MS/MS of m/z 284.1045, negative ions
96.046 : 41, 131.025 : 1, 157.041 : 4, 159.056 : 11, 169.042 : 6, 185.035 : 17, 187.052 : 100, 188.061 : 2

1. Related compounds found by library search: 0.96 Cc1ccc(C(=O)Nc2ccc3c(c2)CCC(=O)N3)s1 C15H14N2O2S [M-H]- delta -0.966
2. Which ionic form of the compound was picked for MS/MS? [M-H]-
3. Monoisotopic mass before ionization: 285.1113
4. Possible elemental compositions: C15H15N3O3 (+1.5 ppm), C10H18F3N3OS (-1.7 ppm), C15H15F4N (-8.0 ppm); 29 CHNOPSFCl formulas within 10 ppm
5. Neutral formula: C15H15N3O3
6. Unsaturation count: 10
7. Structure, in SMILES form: Cc1nc(C)c(C(=O)Nc2ccc3c(c2)CCC(=O)N3)o1
8. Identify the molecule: 2,4-dimethyl-N-(2-oxo-1,2,3,4-tetrahydroquinolin-6-yl)-1,3-oxazole-5-carboxamide
9. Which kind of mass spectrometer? Bruker timsTOF Pro 2
10. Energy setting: 40 eV
11. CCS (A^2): 174.2
